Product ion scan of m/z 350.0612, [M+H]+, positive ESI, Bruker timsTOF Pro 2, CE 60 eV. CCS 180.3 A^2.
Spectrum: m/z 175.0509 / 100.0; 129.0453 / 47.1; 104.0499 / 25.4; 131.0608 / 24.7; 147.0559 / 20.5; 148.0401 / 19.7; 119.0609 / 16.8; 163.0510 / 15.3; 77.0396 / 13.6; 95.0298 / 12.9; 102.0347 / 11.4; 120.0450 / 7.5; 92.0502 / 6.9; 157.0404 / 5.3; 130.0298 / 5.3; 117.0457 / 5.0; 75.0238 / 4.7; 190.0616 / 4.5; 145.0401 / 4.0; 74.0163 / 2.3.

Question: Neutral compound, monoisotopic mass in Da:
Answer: 349.0533
Question: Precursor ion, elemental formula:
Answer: C15H13FN3O4S+
Question: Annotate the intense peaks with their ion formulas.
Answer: 190.0616 C9H8N3O2+, 145.0401 C8H5N2O+, 131.0608 C8H7N2+, 119.0609 C7H7N2+, 95.0298 C6H4F+
Question: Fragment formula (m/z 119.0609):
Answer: C7H7N2+
Question: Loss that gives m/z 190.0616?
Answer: C6H5FO2S
Question: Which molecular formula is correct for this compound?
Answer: C15H12FN3O4S
Question: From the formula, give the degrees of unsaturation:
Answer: 11
Question: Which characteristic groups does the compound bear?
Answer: carboxylic acid; sulfonamide; benzene ring; imidazole; aryl fluoride
Question: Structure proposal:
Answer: O=C(O)c1ccc2[nH]c(CNS(=O)(=O)c3ccccc3F)nc2c1
